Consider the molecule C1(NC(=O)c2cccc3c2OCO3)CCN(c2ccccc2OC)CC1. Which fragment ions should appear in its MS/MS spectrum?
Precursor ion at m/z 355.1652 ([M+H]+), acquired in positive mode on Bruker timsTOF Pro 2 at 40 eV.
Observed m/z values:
intense (>30%) at m/z 136.0765 149.0240 190.1232.
moderate (5-30%) at m/z 121.0542 134.0608 148.0764 162.0924 174.0921 175.0997 232.0980.
faint (<5%) at m/z 120.0452 130.0661 133.0534 135.0682 160.0762 188.1079.
